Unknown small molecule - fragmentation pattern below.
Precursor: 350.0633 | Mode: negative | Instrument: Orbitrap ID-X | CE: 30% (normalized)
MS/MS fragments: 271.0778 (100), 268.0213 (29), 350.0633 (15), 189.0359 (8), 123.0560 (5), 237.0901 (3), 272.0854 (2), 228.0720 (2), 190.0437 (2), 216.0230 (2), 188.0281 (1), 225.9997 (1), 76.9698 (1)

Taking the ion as [M-H]-, the neutral mass is 350.0633 + 1.0073 = 351.0706 Da.
My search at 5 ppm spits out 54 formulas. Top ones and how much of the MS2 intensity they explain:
C14H19ClFNO4S -0.5 ppm, 94%
C15H17N3O3S2 -1.6 ppm, 100%
C9H16F3N3O6S -1.8 ppm, 96%
C13H17ClF2N3O2P -2.6 ppm, 97%
Tied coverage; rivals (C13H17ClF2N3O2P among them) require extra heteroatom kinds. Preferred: C15H17N3O3S2, -1.6 ppm, RDBE 9.
Peak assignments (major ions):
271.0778 C14H13N3OS-, loss of CH3O2S
268.0213 C10H10N3O2S2-, loss of C5H6O
Pieces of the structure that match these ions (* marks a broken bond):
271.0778 *Nc1ccc(-c2csc(NC(=O)CCC=C)n2)cc1
268.0213 *Nc1nc(-c2ccc(NS(C)(=O)=O)cc2)cs1
Our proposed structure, C=CCCC(=O)Nc1nc(-c2ccc(NS(C)(=O)=O)cc2)cs1, matches the formula C15H17N3O3S2.
